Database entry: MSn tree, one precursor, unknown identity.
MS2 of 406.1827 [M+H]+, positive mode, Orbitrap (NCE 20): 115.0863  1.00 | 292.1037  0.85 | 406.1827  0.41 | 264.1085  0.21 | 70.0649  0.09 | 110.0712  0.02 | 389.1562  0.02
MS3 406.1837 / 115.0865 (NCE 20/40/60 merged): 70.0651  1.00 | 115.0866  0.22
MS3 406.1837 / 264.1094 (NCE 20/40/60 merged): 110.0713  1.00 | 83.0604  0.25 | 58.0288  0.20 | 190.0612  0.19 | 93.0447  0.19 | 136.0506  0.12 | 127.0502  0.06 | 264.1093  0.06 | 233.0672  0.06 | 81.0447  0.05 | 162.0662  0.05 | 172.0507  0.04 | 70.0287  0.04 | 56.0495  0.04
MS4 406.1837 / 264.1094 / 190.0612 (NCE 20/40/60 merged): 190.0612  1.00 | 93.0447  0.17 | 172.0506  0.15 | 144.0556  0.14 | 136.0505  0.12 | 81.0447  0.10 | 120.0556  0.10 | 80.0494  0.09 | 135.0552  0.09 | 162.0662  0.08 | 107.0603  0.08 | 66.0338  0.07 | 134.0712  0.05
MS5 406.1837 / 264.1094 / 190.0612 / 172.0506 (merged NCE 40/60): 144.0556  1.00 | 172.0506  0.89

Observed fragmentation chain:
C17H24N7O5+, minus C12H13N5O4 gives C5H11N2O+
C17H24N7O5+, minus C6H10N2O2 gives C11H14N5O3+, minus C2H6N2O gives C9H8N3O2+, minus H2O gives C9H6N3O+
Deduce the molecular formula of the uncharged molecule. C17H23N7O5
Putative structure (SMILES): CN1C(=O)CC(C(=O)NC(Cc2cnc[nH]2)C(=O)N2CCCC2C(N)=O)NC1=O
Known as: Taltirelin
